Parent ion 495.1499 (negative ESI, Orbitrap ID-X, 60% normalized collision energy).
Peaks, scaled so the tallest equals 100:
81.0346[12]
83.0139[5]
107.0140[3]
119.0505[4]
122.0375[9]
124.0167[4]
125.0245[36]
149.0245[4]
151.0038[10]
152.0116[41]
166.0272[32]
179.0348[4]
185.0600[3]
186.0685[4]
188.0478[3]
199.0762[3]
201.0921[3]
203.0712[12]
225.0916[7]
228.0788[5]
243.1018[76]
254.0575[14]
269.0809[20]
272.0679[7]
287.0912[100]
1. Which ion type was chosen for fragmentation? [M+HCOO]-
2. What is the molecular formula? C22H26O10
3. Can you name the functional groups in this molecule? ketone; phenol; alcohol; methoxy; glycoside; benzene ring
4. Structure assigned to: Asebotin
5. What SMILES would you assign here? COc1cc(O)c(C(=O)CCc2ccc(O)cc2)c(OC2OC(CO)C(O)C(O)C2O)c1
6. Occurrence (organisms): Pieris japonica, Pieris floribunda, Kalmia procumbens, Kalmia polifolia and 2 more
